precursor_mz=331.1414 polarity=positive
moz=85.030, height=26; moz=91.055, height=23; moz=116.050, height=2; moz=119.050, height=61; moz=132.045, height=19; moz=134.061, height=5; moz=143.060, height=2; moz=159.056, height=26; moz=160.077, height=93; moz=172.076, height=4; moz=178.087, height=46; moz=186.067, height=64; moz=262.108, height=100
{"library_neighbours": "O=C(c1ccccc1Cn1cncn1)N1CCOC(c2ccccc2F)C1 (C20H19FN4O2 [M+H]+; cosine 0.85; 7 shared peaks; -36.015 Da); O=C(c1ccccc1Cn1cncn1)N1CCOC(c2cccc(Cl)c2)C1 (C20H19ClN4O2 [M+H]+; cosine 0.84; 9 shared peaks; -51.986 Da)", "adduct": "[M+H]+", "neutral_mass": "330.1328", "candidate_formulas": "C14H23FN4S2 (-2.1 ppm), C14H15FN8O (-3.5 ppm), C16H18N4O4 (+4.0 ppm), C11H18F4N4O3 (+7.9 ppm), C17H19FN4S (+8.1 ppm); 57 CHNOPSFCl formulas within 10 ppm", "formula": "C16H18N4O4", "precursor_ion": "C16H19N4O4+", "fragments": "262.108 C14H16NO4+; 186.067 C10H8N3O+; 160.077 C10H10NO+", "smiles": "O=C(O)CC1CN(C(=O)c2ccccc2Cn2cncn2)CCO1", "name": "2-(4-{2-[(1H-1,2,4-triazol-1-yl)methyl]benzoyl}morpholin-2-yl)acetic acid", "instrument": "Bruker timsTOF Pro 2", "collision_energy": "40 eV", "ccs": "169.2"}
